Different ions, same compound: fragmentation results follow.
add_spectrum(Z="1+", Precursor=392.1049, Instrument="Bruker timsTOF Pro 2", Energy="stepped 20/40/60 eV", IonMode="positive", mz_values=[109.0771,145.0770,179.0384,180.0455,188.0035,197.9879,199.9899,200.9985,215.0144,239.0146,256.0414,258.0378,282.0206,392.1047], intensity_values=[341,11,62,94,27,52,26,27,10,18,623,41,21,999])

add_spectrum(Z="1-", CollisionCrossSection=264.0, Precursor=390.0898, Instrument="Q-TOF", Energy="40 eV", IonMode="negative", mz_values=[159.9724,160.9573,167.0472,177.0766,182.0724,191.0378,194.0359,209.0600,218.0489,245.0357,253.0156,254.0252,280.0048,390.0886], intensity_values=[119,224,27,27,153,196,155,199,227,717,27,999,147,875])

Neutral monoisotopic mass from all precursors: 391.0976 from 392.1049 as [M+H]+, 391.0971 from 390.0898 as [M-H]-.
FORMULA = C18H19Cl2N5O
FRAGMENTS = from the [M-H]- precursor, 280.0048 C12H8Cl2N3O-, 254.0252 C11H10Cl2N3-, 218.0489 C11H9ClN3-, 191.0378 C10H8ClN2-, 182.0724 C11H8N3-
SMILES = Clc1cc(-n2nc(C)c(C)c2NC(=O)C(C)c2cnn(C)c2)ccc1Cl
